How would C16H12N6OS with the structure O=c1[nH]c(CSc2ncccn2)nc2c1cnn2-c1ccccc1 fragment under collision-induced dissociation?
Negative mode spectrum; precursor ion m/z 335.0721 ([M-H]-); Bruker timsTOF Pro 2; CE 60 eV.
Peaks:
peak_mz  Abundance  Ion
65.0145  9
70.9853  4
111.0028  37  C4H3N2S-
118.0408  21
119.0239  3
133.0425  8
141.0456  49
182.0332  3
184.0523  100
209.0470  6  C11H5N4O-
224.0704  8  C12H8N4O-
250.0727  3
Ion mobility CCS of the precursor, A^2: 179.0
